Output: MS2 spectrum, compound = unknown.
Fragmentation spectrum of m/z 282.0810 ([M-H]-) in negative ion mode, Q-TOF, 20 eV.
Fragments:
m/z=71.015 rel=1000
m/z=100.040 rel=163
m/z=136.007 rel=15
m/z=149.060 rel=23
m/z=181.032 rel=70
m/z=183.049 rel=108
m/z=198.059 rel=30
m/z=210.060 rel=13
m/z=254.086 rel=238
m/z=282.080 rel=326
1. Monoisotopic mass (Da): 283.0878
2. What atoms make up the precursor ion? C13H16NO4S-
3. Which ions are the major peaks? 254.086 C12H16NO3S-, 100.040 C4H6NO2-, 71.015 C3H3O2-
4. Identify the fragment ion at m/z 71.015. C3H3O2-
5. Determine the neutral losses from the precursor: CO (carbon monoxide) to 254.086
6. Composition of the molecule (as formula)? C13H17NO4S
7. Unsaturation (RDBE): 6
8. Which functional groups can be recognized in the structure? carboxylic acid; sulfonamide; benzene ring
9. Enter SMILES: Cc1cccc(C)c1CS(=O)(=O)N1CCC1C(=O)O
